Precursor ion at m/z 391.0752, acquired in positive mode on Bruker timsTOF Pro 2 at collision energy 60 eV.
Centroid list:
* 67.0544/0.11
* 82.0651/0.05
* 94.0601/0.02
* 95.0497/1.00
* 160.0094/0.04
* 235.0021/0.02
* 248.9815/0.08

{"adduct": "[M+Na]+", "formula": "C16H20N2O4S2", "smiles": "CC(NC(=O)c1sccc1S(=O)(=O)N1CCCCC1)c1ccco1"}
